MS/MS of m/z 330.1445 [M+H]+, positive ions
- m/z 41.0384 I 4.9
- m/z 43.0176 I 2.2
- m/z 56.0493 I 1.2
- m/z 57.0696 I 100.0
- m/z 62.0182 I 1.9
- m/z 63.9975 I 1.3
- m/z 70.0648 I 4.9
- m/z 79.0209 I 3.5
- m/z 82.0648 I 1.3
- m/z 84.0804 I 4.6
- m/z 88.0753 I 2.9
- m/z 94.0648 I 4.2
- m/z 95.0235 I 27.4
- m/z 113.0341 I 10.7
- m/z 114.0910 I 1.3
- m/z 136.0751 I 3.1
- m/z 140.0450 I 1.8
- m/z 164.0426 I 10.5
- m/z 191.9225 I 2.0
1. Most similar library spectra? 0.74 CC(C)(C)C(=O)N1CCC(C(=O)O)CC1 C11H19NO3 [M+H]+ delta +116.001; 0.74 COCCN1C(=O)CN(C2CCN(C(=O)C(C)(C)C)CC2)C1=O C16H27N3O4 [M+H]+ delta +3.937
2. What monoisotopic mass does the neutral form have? 329.1376
3. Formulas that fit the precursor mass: C9H23N5O6S (+1.0 ppm), C17H19N3O4 (-1.0 ppm), C9H21ClFN7O3 (-1.9 ppm), C12H22F3N3O2S (-3.8 ppm), C10H16F5N7 (-4.6 ppm); 23 CHNOPSFCl formulas within 5 ppm
4. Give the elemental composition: C17H19N3O4
5. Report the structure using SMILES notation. CC(=O)c1ccc(NC(=O)c2ccn(C(=O)OCC(C)C)n2)cc1
6. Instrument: Orbitrap ID-X
7. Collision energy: NCE 60%
